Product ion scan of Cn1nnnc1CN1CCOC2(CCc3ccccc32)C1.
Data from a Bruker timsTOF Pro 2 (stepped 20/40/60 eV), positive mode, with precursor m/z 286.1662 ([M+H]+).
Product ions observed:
Dominant [above 30% of base peak]:
129.071 [C10H9+] / 202.123 [C13H16NO+]
Intermediate [5-30%]:
127.055 [C10H7+] / 128.063 [C10H8+]
Minor [below 5%]:
117.071 [C9H9+] / 156.081 [C11H10N+] / 157.089 [C11H11N+] / 158.098 [C11H12N+] / 170.097 [C12H12N+] / 185.108 / 286.167 [C15H20N5O+]
